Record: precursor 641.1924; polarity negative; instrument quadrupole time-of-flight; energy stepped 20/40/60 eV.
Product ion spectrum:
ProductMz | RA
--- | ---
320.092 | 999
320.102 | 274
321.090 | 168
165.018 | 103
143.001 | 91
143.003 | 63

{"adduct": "[2M-H]-", "formula": "C14H16ClN5O2", "precursor_ion": "C28H31Cl2N10O4-", "fragments": "143.001 C5H4ClN2O-", "smiles": "Cn1cncc1C1NC(=O)CCC1NC(=O)c1cc(Cl)c[nH]1", "name": "4-chloro-N-[(2R,3R)-2-(1-methyl-1H-imidazol-5-yl)-6-oxopiperidin-3-yl]-1H-pyrrole-2-carboxamide"}
